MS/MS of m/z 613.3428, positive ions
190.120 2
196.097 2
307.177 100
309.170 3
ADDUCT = [2M+H]+
FORMULA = C15H22N4O3
FRAGMENTS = 307.177 C15H23N4O3+
SMILES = CC1CC(N2CCOC(CN(C)c3cccnn3)C2)C(=O)O1
INSTRUMENT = Bruker timsTOF Pro 2
COLLISION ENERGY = stepped 20/40/60 eV
